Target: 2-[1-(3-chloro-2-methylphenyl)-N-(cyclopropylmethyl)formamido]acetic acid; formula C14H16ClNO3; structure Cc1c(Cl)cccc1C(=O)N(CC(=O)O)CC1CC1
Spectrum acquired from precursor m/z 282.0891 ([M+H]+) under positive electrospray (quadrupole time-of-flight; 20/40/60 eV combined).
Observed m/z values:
89.0395 11 C7H5+
99.0006 6
125.0161 56 C7H6Cl+
153.0111 100 C8H6ClO+
282.0899 7 C14H17ClNO3+
